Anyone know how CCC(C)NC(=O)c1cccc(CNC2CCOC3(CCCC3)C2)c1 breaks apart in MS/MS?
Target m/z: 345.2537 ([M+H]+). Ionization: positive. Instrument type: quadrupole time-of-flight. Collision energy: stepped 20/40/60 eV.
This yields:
[
[91.055, 0.36]
[119.050, 1.00]
[190.123, 0.17]
[207.150, 0.07]
[233.166, 0.79]
[245.165, 0.16]
[263.176, 0.11]
[345.254, 0.32]
]
CCS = 198.9
